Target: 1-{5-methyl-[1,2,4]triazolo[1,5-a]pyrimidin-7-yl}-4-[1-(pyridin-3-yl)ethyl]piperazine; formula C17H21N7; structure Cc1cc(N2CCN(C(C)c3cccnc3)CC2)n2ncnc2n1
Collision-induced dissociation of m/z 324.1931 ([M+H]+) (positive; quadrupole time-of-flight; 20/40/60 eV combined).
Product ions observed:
324.1938 (100), 219.1360 (45), 217.1204 (4), 176.0936 (16), 164.0934 (2), 162.0785 (14), 150.0793 (3), 149.0815 (4), 148.0749 (4), 135.0925 (2), 135.0668 (4), 108.0812 (5), 106.0656 (46), 79.0548 (2), 78.0340 (5), 77.0388 (3)
